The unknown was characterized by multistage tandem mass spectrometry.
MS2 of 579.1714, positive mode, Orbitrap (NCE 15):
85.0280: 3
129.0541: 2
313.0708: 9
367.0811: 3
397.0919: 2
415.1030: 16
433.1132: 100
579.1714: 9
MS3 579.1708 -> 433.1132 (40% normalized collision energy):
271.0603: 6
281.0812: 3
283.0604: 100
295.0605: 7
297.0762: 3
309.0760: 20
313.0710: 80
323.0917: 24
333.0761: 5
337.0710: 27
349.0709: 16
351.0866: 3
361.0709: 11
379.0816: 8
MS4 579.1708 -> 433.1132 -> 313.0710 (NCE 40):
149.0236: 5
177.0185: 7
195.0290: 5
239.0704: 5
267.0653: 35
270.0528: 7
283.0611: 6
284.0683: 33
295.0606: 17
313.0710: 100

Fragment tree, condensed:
C27H31O14+ -(C6H10O4)-> C21H21O10+ -(C4H8O4)-> C17H13O6+
Ion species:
[M+H]+
What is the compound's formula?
C27H30O14
Predicted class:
Flavonoid glycosides
How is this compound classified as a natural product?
Shikimates and Phenylpropanoids > Flavonoids
Inferred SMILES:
CC1OC(OC2C(c3c(O)cc4oc(-c5ccc(O)cc5)cc(=O)c4c3O)OC(CO)C(O)C2O)C(O)C(O)C1O
Give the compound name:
isovitexin 2''-O-rhamnoside
Biological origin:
Tripterospermum japonicum, Tripterospermum chinense, Crataegus pinnatifida and 1 more
